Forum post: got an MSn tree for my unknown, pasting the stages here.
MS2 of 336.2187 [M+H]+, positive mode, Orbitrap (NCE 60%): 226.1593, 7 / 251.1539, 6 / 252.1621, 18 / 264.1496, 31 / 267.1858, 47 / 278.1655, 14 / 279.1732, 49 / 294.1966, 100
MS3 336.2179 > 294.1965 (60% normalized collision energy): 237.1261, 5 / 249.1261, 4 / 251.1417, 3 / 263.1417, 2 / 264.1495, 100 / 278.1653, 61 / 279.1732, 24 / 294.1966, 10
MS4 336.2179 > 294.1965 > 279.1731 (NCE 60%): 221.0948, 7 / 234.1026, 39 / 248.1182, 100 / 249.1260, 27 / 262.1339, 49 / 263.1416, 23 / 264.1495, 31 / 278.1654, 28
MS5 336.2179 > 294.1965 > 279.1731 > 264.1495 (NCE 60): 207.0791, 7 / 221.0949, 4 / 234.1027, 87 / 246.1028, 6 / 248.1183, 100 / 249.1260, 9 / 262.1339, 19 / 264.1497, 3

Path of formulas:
C20H26N5+ -(CH2N2)-> C19H24N3+ -(CH3)-> C18H21N3+ -(CH3)-> C17H18N3+
From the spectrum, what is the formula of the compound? C20H25N5. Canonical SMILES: C(#N)N=C(N)c1cc(C(C)(C)C)cc(-c2cc(C(C)(C)C)ccn2)n1.
